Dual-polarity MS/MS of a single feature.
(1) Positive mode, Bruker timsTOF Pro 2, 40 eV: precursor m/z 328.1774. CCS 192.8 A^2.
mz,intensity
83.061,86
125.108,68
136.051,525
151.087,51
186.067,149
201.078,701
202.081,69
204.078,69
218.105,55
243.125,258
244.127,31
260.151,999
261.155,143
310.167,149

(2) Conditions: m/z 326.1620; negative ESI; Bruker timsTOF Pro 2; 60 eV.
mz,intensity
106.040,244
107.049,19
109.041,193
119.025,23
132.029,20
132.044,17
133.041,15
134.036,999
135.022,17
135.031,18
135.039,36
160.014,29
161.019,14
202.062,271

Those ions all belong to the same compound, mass 327.1701 from 328.1774 as [M+H]+, 327.1693 from 326.1620 as [M-H]-.
{"formula": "C17H21N5O2", "fragments": "from the [M+H]+ precursor, 310.167 C17H20N5O+, 260.151 C13H18N5O+, 243.125 C13H15N4O+, 201.078 C10H9N4O+, 136.051 C6H6N3O+", "name": "N-(6-cyclopropaneamidopyridin-3-yl)-1-methyl-3-(propan-2-yl)-1H-pyrazole-5-carboxamide", "smiles": "CC(C)c1cc(C(=O)Nc2ccc(NC(=O)C3CC3)nc2)n(C)n1"}
